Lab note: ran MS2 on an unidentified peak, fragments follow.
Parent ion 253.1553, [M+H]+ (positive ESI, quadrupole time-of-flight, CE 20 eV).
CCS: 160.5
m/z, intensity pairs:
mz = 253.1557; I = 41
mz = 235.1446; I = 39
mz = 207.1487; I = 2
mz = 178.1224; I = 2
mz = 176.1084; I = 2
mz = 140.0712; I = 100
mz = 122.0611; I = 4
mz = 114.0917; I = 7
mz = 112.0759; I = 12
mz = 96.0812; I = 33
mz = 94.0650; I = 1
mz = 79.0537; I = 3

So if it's [M+H]+, the molecule itself is 253.1553 - 1.0073 = 252.1480 Da.
Entry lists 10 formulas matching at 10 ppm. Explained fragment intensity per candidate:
C13H20N2O3 +2.5 ppm, 96%
C8H21ClN6O +5.9 ppm, 25%
C7H21N6O2P +6.6 ppm, 49%
We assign C13H20N2O3, which fits the MS/MS peaks best (+2.5 ppm; RDBE = 5).
Fragments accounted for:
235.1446 C13H19N2O2+, loss of water (H2O)
140.0712 C7H10NO2+, loss of C6H11NO
114.0917 C6H12NO+, loss of C7H9NO2
112.0759 C6H10NO+, loss of C7H11NO2
96.0812 C6H10N+, loss of C7H11NO3
Our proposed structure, CN1CCC(C(=O)N2CC(O)(C3CC3)C2)CC1=O, matches the formula C13H20N2O3.
